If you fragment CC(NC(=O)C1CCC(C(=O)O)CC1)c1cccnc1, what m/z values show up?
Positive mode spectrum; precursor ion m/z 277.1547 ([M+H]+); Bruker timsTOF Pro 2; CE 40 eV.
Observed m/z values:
{77.0388 <3> [C6H5+]  78.0342 <6> [C5H4N+]  79.0546 <6> [C6H7+]  80.0496 <3> [C5H6N+]  81.0701 <22> [C6H9+]  83.0857 <9> [C6H11+]  106.0654 <100> [C7H8N+]  108.0810 <4> [C7H10N+]  109.0652 <4> [C7H9O+]  121.0766 <2> [C7H9N2+]  123.0917 <8> [C7H11N2+]  126.0917 <14> [C7H12NO+]}
CCS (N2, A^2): 160.8
